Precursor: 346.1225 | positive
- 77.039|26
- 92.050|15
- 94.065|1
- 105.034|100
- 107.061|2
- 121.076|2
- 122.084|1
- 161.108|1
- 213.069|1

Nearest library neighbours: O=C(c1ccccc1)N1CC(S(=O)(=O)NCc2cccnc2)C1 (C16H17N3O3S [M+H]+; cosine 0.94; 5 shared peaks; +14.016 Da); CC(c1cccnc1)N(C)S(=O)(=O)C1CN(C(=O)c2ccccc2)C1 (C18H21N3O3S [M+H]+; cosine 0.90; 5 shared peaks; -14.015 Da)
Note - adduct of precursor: [M+H]+
Chemical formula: C17H19N3O3S
Peak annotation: 105.034 C7H5O+, 92.050 C6H6N+, 77.039 C6H5+
Which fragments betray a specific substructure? 105.034 = benzoyl; 77.039 = phenyl
Molecular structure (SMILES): CN(Cc1cccnc1)S(=O)(=O)C1CN(C(=O)c2ccccc2)C1
Instrument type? Bruker timsTOF Pro 2
Collision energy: 40 eV
CCS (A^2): 175.4
